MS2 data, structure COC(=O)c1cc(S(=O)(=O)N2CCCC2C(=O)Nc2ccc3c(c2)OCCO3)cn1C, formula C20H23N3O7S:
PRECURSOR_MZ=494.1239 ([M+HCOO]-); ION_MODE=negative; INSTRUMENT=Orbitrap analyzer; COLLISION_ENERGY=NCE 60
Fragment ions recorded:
strong (>30%): 124.0396 [C6H6NO2-] 202.0169 [C7H8NO4S-]
medium (5-30%): 44.9976 [CHO2-] 122.0240 [C6H4NO2-] 123.0318 [C6H5NO2-] 138.0552 [C7H8NO2-] 149.0110 [C7H3NO3-]
weak (<5%): 67.0183 [C4H3O-] 80.0499 [C5H6N-] 92.0499 [C6H6N-] 96.0448 [C5H6NO-] 108.0449 [C6H6NO-] 110.0604 [C6H8NO-] 150.0552 [C8H8NO2-] 201.0657 [C11H9N2O2-] 233.0921 [C12H13N2O3-] 239.0490 [C10H11N2O3S-]
